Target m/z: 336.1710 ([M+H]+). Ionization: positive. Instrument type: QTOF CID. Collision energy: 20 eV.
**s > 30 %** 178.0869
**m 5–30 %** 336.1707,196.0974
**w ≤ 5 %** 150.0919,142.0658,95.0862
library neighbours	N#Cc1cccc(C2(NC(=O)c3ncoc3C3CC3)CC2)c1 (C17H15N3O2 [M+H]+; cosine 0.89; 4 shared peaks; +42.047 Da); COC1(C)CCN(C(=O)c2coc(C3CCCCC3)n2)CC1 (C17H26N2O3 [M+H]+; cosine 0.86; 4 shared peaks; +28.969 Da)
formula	C20H21N3O2
precursor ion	C20H22N3O2+
fragments	178.0869 C10H12NO2+
smiles	N#Cc1cccc(C2(NC(=O)c3coc(C4CCCCC4)n3)CC2)c1
name	N-[1-(3-cyanophenyl)cyclopropyl]-2-cyclohexyl-1,3-oxazole-4-carboxamide
